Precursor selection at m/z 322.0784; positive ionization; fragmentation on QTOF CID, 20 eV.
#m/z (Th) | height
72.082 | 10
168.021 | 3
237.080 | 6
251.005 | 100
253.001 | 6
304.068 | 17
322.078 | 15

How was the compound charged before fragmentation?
[M+H]+
Based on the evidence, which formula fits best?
C15H16ClN3OS
Which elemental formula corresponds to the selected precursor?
C15H17ClN3OS+
Fragmentation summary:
304.068 C15H15ClN3S+, 251.005 C11H8ClN2OS+, 237.080 C12H14ClN2O+, 72.082 C4H10N+
Molecular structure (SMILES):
O=C(c1cc(Cl)ccc1NCc1nccs1)N1CCCC1
Common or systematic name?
4-chloro-2-(pyrrolidine-1-carbonyl)-N-[(1,3-thiazol-2-yl)methyl]aniline
